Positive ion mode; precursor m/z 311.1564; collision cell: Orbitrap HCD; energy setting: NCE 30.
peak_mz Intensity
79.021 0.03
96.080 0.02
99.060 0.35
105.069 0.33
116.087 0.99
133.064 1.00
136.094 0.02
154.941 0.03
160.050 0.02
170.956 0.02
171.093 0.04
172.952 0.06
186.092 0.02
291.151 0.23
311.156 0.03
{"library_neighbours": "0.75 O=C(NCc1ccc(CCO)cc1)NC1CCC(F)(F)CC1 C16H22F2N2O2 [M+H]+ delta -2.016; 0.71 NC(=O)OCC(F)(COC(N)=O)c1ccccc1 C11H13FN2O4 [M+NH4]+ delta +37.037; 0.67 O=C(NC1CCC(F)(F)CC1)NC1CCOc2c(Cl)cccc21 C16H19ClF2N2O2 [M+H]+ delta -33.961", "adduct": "[M+H]+", "formula": "C16H20F2N2O2", "fragments": "291.151 C16H20FN2O2+; 171.093 C8H12FN2O+; 133.064 C9H9O+; 116.087 C6H11FN+; 105.069 C8H9+; 99.060 C6H8F+", "smiles": "C(NC(=O)NC1CCC(F)(F)CC1)c1ccc2c(c1)COC2"}
